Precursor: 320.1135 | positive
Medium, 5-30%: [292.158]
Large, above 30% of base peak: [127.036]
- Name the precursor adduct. [M+H]+
- exact_mass_neutral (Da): 319.1054
- What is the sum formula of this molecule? C14H19F2NO3S
- Annotated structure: c1cc(F)c(C(CC)NC(=O)CS(=O)(=O)C(C)C)cc1F
- Which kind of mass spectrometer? Bruker timsTOF Pro 2
- Which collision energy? 40 eV
- CCS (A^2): 176.2
